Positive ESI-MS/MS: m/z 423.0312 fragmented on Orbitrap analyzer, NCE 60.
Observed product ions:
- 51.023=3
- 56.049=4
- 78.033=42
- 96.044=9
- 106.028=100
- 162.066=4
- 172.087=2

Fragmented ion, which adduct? [M+H]+
Which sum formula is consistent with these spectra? C16H15IN4O2
Output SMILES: CC(CC(=O)Nc1ccc(I)cc1)=NNC(=O)c1cccnc1
